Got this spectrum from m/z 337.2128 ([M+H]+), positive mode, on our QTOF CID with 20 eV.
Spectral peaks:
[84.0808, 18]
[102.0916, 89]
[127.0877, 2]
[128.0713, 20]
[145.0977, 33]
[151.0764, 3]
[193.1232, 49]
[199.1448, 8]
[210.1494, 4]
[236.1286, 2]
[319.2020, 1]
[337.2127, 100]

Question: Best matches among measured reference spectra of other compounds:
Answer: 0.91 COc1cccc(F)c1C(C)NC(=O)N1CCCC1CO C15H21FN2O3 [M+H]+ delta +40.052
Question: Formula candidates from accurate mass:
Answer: C18H28N2O4 (+1.8 ppm), C19H24N6 (-2.1 ppm), C18H28F4O (-6.3 ppm), C17H31F2O2P (+7.6 ppm); 24 CHNOPSFCl formulas within 10 ppm
Question: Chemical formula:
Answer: C18H28N2O4
Question: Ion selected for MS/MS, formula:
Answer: C18H29N2O4+
Question: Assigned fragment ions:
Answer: 193.1232 C12H17O2+; 145.0977 C6H13N2O2+; 128.0713 C6H10NO2+; 102.0916 C5H12NO+; 84.0808 C5H10N+
Question: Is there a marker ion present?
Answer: 84.0808 = tetrahydropyridinium (piperidine type)
Question: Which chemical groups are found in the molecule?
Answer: alcohol; methoxy; urea; benzene ring; piperidine
Question: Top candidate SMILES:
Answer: COc1ccc(C(C)(C)CNC(=O)N2CCCC(O)C2)cc1OC
